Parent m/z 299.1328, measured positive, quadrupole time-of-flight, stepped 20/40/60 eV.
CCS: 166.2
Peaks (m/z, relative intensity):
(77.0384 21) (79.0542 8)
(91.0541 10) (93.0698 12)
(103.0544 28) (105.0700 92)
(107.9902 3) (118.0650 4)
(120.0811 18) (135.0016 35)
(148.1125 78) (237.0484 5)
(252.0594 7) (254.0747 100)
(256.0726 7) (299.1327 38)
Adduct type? [M+H]+. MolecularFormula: C16H18N4S. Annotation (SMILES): CN(C)Cc1ccccc1CNc1ncnc2ccsc12.
